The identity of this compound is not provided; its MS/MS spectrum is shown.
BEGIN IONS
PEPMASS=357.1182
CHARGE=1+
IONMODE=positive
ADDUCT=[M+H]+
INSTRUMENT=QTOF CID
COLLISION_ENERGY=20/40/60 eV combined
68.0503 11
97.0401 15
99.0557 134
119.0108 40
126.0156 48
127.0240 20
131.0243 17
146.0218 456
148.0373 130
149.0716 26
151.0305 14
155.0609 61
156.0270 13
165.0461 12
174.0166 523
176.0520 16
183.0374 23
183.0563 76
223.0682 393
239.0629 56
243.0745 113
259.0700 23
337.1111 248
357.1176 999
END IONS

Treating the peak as [M+H]+ leaves a neutral of 357.1182 - 1.0073 = 356.1109 Da.
Accurate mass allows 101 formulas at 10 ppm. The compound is C15H15F3N4O3 (+3.6 ppm, 9 rings plus double bonds).
Assigned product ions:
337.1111 C15H15F2N4O3+, loss of hydrogen fluoride (FH)
223.0682 C11H9F2N2O+, loss of C4H7FN2O2
174.0166 C7H3F3NO+, loss of C8H13N3O2
146.0218 C6H3F3N+, loss of C9H13N3O3
99.0557 C4H7N2O+, loss of C11H9F3N2O2
Substructures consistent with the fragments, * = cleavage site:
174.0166 *C(=O)c1ccncc1C(F)(F)F
146.0218 *c1ccncc1C(F)(F)F
99.0557 *Oc1cnn(C)c1
Matched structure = (3R,4R)-4-[(1-methyl-1H-pyrazol-4-yl)oxy]-1-[3-(trifluoromethyl)pyridine-4-carbonyl]pyrrolidin-3-ol, C15H15F3N4O3, n1ccc(C(=O)N2CC(O)C(Oc3cnn(C)c3)C2)c(C(F)(F)F)c1
